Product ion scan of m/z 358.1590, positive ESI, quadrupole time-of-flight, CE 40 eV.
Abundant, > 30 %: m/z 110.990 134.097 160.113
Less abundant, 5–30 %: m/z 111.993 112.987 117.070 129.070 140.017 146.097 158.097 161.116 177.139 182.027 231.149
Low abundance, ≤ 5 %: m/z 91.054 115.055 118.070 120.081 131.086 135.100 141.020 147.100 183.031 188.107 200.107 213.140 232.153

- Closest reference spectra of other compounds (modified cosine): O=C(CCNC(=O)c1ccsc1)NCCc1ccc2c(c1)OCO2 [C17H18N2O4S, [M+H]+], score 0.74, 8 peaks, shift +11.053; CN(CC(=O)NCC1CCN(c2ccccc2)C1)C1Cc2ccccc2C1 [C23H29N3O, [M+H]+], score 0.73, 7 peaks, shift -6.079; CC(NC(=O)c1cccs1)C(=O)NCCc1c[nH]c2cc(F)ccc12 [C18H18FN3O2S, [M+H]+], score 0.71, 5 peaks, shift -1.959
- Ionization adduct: [M+H]+
- Deduce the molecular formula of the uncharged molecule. C19H23N3O2S
- Which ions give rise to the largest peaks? 231.149 C14H19N2O+; 160.113 C11H14N+; 140.017 C6H6NOS+; 134.097 C9H12N+; 110.990 C5H3OS+
- What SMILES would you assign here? CN1CCC(NC(=O)CCNC(=O)c2ccsc2)C1c1ccccc1
- Name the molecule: N-(1-methyl-2-phenylpyrrolidin-3-yl)-3-[(thiophen-3-yl)formamido]propanamide
